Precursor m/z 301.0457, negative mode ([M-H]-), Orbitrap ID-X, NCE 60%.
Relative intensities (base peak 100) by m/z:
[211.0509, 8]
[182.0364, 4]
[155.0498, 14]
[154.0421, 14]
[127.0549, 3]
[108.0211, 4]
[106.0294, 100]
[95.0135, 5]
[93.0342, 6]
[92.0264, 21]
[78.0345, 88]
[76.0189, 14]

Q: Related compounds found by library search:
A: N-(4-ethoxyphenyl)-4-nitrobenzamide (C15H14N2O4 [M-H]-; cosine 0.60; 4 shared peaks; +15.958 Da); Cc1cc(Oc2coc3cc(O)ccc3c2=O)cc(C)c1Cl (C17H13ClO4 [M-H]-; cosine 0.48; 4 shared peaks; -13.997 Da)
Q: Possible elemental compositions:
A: C13H5F3N6 (+0.7 ppm), C12H12F2N2O3S (-2.3 ppm), C14H10N2O6 (-3.0 ppm), C20H8F2O (-4.5 ppm), C10H7ClN10 (-4.6 ppm); 29 CHNOPSFCl formulas within 5 ppm
Q: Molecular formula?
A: C14H10N2O6
Q: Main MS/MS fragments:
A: 211.0509 C12H7N2O2-, 106.0294 C6H4NO-, 92.0264 C6H4O-
Q: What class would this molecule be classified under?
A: Organoheterocyclic compounds / Azobenzenes
Q: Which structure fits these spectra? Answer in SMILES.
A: O=C(O)c1cc(N=Nc2ccc(O)c(C(=O)O)c2)ccc1O
Q: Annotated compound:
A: Olsalazine
